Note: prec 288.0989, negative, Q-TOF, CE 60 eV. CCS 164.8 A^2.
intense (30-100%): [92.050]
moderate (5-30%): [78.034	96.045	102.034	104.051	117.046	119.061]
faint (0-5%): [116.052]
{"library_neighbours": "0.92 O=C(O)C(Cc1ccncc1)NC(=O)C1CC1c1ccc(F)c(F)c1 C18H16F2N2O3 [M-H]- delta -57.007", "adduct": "[M-H]-", "candidate_formulas": "C14H15N3O4 (-0.3 ppm), C11H19ClF3NO2 (+1.9 ppm), C9H15F4N3O3 (+4.2 ppm); 32 CHNOPSFCl formulas within 10 ppm", "formula": "C14H15N3O4", "smiles": "Cc1noc(C)c1C(=O)NC(Cc1ccncc1)C(=O)O", "name": "2-[(3,5-dimethyl-1,2-oxazol-4-yl)formamido]-3-(pyridin-4-yl)propanoic acid"}
